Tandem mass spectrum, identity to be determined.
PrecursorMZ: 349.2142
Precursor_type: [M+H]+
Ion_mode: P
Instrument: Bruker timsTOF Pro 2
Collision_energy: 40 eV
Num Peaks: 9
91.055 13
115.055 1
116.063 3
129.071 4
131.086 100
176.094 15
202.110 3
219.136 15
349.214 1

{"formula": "C20H24N6", "smiles": "Cn1ncc2c(N3CCN(C4CCCc5ccccc54)CC3)ncnc21"}
